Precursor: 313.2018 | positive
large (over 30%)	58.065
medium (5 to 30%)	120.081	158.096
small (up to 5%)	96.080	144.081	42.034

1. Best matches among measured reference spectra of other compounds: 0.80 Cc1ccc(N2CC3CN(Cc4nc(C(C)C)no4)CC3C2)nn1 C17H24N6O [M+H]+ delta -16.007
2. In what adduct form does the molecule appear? [M+H]+
3. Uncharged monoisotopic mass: 312.1950
4. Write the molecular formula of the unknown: C18H24N4O
5. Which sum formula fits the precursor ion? C18H25N4O+
6. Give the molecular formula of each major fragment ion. 158.096 C11H12N+, 120.081 C8H10N+, 58.065 C3H8N+
7. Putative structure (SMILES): CC(C)c1noc(CN2CC3CN(c4ccccc4)CC3C2)n1
8. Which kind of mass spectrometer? Orbitrap ID-X
9. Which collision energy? NCE 60%
